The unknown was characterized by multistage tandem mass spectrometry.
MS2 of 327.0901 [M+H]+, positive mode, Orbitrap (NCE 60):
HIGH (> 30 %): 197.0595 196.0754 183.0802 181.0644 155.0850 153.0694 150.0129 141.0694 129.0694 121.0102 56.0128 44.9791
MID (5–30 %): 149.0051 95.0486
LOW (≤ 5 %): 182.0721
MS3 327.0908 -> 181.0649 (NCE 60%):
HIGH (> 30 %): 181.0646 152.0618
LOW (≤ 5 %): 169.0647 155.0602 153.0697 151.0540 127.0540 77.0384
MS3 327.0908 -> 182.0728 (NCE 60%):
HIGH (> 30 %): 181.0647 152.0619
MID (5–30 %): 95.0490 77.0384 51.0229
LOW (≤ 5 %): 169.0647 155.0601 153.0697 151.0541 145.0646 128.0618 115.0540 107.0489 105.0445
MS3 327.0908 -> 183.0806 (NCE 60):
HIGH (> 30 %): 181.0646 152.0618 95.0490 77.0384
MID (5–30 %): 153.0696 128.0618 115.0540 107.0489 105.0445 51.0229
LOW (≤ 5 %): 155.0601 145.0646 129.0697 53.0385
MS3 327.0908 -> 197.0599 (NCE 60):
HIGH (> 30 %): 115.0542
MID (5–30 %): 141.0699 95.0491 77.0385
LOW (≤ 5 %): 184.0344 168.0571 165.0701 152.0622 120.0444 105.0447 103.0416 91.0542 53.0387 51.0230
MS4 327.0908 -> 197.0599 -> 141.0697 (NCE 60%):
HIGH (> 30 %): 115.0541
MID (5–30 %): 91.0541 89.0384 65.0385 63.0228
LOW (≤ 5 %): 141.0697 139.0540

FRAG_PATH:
C16H15N4O2S+ -(C3H6N4OS)-> C13H9O+
C16H15N4O2S+ -(C3H5N4OS)-> C13H10O+
C16H15N4O2S+ -(C3H4N4OS)-> C13H11O+
C16H15N4O2S+ -(C3H6N4S)-> C13H9O2+ -(C2O2)-> C11H9+
Q: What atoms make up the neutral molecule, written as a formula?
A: C16H14N4O2S
Q: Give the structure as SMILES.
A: c1cc(C(=O)CSc2nnnn2C)ccc1Oc1ccccc1
Q: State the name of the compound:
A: 2-[(1-methyl-1H-tetraazol-5-yl)sulfanyl]-1-(4-phenoxyphenyl)ethanone
